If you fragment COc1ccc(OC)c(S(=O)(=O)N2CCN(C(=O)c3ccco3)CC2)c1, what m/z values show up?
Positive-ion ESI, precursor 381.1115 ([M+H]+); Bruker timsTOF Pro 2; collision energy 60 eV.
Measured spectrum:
68.0500[0.03];77.0394[0.68];79.0548[0.10]
81.0703[0.02];83.0609[0.06];84.0687[0.05]
92.0264[0.46];94.0418[0.16];95.0133[1.00]
107.0133[0.03];107.0497[0.17];109.0651[0.09]
110.0367[0.04];112.0398[0.05];122.0368[0.03]
123.0445[0.04];125.0600[0.09]
CCS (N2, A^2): 183.2
